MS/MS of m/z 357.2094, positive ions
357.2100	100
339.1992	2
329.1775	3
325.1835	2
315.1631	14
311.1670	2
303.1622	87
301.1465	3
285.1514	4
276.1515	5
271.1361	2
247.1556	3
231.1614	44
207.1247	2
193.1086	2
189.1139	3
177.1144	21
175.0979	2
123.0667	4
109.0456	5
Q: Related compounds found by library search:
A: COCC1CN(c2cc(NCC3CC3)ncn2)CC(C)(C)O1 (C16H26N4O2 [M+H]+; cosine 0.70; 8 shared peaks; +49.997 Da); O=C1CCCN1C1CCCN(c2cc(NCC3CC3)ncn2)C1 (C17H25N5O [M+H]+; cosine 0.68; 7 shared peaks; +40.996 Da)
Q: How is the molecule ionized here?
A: [M+H]+
Q: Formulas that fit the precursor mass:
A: C20H25FN4O (+2.5 ppm), C13H33N4O3PS (+2.9 ppm), C23H24N4 (+5.7 ppm), C16H34Cl2N2O2 (+6.7 ppm); 43 CHNOPSFCl formulas within 10 ppm
Q: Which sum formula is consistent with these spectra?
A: C20H25FN4O
Q: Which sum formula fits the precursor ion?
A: C20H26FN4O+
Q: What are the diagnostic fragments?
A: 109.0456 = fluorobenzyl
Q: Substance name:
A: (1-{6-[(cyclopropylmethyl)amino]pyrimidin-4-yl}-3-[(4-fluorophenyl)methyl]pyrrolidin-3-yl)methanol
Q: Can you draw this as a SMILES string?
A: OCC1(Cc2ccc(F)cc2)CCN(c2cc(NCC3CC3)ncn2)C1
Q: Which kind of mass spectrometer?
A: Bruker timsTOF Pro 2
Q: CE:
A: 40 eV
Q: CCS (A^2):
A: 187.0
